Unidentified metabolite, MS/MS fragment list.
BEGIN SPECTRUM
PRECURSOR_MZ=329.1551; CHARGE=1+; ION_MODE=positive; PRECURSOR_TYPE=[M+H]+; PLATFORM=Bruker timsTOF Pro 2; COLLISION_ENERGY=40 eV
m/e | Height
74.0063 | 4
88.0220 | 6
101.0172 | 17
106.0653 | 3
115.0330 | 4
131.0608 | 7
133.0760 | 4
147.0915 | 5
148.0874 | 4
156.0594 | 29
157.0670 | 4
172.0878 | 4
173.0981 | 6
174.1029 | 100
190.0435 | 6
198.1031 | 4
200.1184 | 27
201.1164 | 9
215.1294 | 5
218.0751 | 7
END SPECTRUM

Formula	C16H20N6S
Smiles	CCc1nsc(N2CCN(c3nc(C)cc(C)c3C#N)CC2)n1
